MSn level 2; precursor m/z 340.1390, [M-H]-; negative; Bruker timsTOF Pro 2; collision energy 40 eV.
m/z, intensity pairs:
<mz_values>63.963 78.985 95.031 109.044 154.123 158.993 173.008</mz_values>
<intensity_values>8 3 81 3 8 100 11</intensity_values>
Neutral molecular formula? C17H24FNO3S. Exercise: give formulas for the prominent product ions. 173.008 C7H6FO2S-; 158.993 C6H4FO2S-; 95.031 C6H4F-. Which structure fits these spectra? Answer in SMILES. CC1(C)CCC(C(=O)NCCS(=O)(=O)c2ccc(F)cc2)CC1.
